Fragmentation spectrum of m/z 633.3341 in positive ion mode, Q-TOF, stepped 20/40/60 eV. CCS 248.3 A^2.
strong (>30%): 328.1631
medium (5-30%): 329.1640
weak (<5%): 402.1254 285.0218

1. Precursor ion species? [2M+Na]+
2. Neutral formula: C16H23N3O3
3. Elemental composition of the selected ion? C32H46N6NaO6+
4. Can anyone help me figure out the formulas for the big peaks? 328.1631 C16H23N3NaO3+
